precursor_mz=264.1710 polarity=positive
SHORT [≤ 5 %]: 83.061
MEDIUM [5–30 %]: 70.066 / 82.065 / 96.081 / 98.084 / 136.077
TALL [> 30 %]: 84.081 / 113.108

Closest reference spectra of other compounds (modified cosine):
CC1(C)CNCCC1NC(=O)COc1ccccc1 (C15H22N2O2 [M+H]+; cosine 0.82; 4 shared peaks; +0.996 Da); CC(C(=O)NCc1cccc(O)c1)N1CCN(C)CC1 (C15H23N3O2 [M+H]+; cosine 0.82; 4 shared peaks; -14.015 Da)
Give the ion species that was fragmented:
[M+H]+
What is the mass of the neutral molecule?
263.1634
Identify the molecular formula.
C14H21N3O2
In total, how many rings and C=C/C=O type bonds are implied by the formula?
6
Proposed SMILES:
COc1cccc(NC(=O)CN2CCCNCC2)c1
Which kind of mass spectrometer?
Bruker timsTOF Pro 2
Energy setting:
40 eV
CCS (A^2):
167.2
